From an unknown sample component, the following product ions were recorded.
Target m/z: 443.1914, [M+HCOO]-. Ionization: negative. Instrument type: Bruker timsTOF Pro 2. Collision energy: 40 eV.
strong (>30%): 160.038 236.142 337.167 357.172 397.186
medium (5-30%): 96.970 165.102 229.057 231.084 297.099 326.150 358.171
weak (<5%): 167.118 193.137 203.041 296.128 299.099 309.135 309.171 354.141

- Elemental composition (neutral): C19H25F3N4O2
- Suggested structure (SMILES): Cc1ncc(C(F)(F)F)cc1C(=O)N1CCN(C2(C(N)=O)CCCCC2)CC1
